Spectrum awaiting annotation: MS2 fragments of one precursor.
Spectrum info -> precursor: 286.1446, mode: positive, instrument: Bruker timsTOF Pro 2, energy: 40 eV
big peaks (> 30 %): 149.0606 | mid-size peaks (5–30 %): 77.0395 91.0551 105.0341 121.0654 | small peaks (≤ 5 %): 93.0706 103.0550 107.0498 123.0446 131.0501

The [M+H]+ assignment implies a neutral mass of 286.1446 - 1.0073 = 285.1373 Da.
My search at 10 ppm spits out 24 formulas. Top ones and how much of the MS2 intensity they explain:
C17H19NO3 +2.9 ppm, 100%
C11H20N5O2P +6.5 ppm, 100%
C10H16FN7O2 +8.3 ppm, 100%
Coverage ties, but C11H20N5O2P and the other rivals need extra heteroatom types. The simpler C17H19NO3 is right (+2.9 ppm; RDBE 9).
Taking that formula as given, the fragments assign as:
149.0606 C9H9O2+, loss of C8H11NO
121.0654 C8H9O+, loss of C9H11NO2
105.0341 C7H5O+, loss of C10H15NO2
103.0550 C8H7+, loss of C9H13NO3
93.0706 C7H9+, loss of C10H11NO3
91.0551 C7H7+, loss of C10H13NO3; benzyl/tropylium
77.0395 C6H5+, loss of C11H15NO3; phenyl
Assign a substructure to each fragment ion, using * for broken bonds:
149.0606 *Cc1cccc2c1OCCO2
121.0654 *Cc1cccc(CO)c1
105.0341 *c1cccc(CO)c1
103.0550 *Cc1cccc(C*)c1
The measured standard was [3-({[(2,3-dihydro-1,4-benzodioxin-5-yl)methyl]amino}methyl)phenyl]methanol (C17H19NO3), SMILES OCc1cccc(CNCc2cccc3c2OCCO3)c1.
